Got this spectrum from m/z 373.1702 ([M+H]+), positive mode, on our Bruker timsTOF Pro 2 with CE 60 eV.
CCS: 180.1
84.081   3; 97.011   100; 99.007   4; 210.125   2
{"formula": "C19H24N4O2S", "rdbe": "10", "name": "1-(1-{1-[(thiophen-2-yl)methyl]-1H-pyrrole-2-carbonyl}piperidin-3-yl)piperazin-2-one", "smiles": "O=C(c1cccn1Cc1cccs1)N1CCCC(N2CCNCC2=O)C1"}
